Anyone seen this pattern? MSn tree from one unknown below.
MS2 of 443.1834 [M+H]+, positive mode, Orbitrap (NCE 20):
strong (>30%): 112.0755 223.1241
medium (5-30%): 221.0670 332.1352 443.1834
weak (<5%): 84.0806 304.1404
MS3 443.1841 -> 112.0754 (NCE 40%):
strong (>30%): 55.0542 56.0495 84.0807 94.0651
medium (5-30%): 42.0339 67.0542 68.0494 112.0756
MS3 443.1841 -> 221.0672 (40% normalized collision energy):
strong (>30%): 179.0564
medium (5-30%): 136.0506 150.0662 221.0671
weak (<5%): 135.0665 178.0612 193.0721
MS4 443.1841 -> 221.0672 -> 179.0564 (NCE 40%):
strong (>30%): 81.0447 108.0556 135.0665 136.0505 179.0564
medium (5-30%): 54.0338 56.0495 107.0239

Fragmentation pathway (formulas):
C21H24FN6O4+ -(C15H14FN5O3)-> C6H10NO+
C21H24FN6O4+ -(C12H15FN2O)-> C9H9N4O3+ -(C2H2O)-> C7H7N4O2+
- What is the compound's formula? C21H23FN6O4
- What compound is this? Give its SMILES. Cn1c(=O)[nH]c(=O)c2[nH]c(CCC(=O)N3CCC(C(=O)Nc4cccc(F)c4)CC3)nc21
